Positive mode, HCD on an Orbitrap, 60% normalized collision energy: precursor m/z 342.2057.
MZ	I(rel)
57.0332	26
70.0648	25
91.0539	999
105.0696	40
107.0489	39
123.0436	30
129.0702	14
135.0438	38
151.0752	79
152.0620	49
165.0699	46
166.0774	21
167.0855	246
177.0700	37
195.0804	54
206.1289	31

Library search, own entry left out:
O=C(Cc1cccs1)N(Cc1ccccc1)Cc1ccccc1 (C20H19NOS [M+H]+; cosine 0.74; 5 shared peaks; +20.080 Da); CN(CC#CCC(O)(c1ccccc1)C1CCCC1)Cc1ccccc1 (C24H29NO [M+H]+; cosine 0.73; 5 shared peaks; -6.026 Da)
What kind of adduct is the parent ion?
[M+H]+
Neutral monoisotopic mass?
341.1991
State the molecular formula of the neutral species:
C21H27NO3
Any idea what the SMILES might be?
CCOc1cccc(CNCC2CCCO2)c1OCc1ccccc1
